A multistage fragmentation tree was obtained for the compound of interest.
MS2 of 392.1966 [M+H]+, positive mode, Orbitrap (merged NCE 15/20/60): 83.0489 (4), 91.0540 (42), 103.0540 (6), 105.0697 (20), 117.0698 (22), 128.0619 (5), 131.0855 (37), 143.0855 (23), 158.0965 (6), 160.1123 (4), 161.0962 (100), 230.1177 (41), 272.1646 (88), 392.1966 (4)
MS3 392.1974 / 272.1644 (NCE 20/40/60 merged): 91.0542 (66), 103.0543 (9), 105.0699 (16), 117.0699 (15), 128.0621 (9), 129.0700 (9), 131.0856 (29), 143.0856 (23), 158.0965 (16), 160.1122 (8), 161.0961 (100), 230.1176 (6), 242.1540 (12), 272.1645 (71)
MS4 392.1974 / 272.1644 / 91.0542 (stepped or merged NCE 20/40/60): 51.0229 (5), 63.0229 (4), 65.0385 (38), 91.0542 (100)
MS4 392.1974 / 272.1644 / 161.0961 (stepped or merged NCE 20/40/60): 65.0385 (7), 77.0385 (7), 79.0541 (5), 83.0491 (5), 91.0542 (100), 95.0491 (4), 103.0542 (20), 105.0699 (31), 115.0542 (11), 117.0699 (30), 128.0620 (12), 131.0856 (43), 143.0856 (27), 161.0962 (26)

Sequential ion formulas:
C23H26N3O3+, minus C6H4N2O gives C17H22NO2+, minus C10H15NO2 gives C7H7+
C23H26N3O3+, minus C6H4N2O gives C17H22NO2+, minus C6H9NO gives C11H13O+
Composition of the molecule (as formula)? C23H25N3O3
Proposed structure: N#Cc1cccnc1OC1CCN(C(=O)C2(c3ccccc3)CCOCC2)CC1
